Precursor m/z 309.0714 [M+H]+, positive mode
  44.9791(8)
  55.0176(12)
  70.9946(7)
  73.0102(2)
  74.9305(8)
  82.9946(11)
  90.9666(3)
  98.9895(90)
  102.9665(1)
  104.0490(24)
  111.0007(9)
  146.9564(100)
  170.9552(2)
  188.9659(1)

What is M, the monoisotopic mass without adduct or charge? 308.0653. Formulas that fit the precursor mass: C11H14F2N2O4S (-0.4 ppm), C14H16N2O2S2 (-3.9 ppm), C12H15F3N2S2 (+4.1 ppm), C12H10F2N6S (-4.7 ppm), C10H12N8S2 (+4.8 ppm); 37 CHNOPSFCl formulas within 5 ppm. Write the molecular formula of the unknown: C14H16N2O2S2. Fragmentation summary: 146.9564 C4H3O2S2+, 104.0490 C7H6N+, 82.9946 C4H3S+. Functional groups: sulfonamide, benzene ring, thiophene. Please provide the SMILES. CCCN=C(NS(=O)(=O)c1cccs1)c1ccccc1. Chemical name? N-[phenyl(propylamino)methylene]-2-thiophenesulfonamide. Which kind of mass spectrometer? Orbitrap ID-X. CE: NCE 60.
